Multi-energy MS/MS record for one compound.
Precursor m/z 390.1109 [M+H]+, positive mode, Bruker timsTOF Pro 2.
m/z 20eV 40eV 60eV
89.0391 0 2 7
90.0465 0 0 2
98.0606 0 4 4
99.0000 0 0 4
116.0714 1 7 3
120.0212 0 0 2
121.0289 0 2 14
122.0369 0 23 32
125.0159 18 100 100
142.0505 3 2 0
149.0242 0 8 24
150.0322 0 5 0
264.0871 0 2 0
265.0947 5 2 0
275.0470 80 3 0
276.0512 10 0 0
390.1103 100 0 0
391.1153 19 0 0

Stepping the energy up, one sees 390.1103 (C20H21ClNO5+) lose its lead to 125.0159 (C7H6Cl+).
{"fragments": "275.0470 C15H12ClO3+; 149.0242 C8H5O3+; 125.0159 C7H6Cl+; 121.0289 C7H5O2+", "formula": "C20H20ClNO5", "smiles": "COc1cc(C(=O)N2CCC(C(=O)O)C2)ccc1OCc1ccc(Cl)cc1"}
